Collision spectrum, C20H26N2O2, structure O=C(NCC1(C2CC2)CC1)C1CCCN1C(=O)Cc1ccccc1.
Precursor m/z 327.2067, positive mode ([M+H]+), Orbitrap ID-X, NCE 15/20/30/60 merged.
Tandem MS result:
67.054,2.8
70.065,100.0
91.054,18.9
131.082,2.2
188.107,56.3
216.102,33.7
327.206,4.6
